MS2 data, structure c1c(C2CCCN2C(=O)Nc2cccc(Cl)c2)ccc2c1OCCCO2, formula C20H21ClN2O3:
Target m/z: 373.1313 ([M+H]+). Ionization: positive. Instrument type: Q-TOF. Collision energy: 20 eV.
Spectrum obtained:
70.0653(100) C4H8N+
177.0560(5)
203.1073(12) C13H15O2+
223.0639(76) C11H12ClN2O+
246.1134(5) C14H16NO3+
373.1315(38) C20H22ClN2O3+
